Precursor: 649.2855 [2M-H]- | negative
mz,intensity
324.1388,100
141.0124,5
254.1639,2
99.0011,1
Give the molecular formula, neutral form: C15H23N3O3S. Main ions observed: 324.1388 C15H22N3O3S-, 141.0124 C5H5N2OS-. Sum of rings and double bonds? 6. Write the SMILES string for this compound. CC(=O)Nc1nc(C(=O)NC(CCO)C2CCCCC2)cs1. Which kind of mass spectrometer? Bruker timsTOF Pro 2. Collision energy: 20/40/60 eV combined. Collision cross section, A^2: 243.5.
